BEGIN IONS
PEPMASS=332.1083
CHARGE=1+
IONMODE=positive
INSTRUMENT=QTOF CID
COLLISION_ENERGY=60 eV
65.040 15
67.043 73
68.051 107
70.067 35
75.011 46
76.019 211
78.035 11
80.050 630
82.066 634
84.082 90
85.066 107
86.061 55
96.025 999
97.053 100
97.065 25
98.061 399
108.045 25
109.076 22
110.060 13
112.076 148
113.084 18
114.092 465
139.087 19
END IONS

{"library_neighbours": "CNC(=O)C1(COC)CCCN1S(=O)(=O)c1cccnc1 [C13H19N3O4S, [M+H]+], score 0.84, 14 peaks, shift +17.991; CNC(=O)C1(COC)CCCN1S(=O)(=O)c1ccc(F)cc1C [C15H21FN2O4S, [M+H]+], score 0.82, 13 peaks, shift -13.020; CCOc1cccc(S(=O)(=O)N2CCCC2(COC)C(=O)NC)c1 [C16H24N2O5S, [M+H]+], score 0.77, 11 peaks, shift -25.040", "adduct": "[M+H]+", "formula": "C13H18FN3O4S", "fragments": "114.092 C6H12NO+; 112.076 C6H10NO+; 98.061 C5H8NO+; 97.053 C5H7NO+; 96.025 C5H3FN+; 85.066 C5H9O+; 82.066 C5H8N+; 68.051 C4H6N+", "smiles": "CNC(=O)C1(COC)CCCN1S(=O)(=O)c1cncc(F)c1"}
